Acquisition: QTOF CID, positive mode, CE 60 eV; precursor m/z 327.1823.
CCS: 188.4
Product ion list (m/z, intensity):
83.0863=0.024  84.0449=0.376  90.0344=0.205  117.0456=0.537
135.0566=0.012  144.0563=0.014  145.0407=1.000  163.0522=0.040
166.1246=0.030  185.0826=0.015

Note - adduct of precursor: [M+H]+. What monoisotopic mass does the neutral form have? 326.1743. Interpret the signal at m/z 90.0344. C6H4N+. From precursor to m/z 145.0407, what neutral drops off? C10H18N2O. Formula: C18H22N4O2. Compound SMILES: O=C(NC1CC(=O)N(C2CCCCC2)C1)c1cn2ccccc2n1.
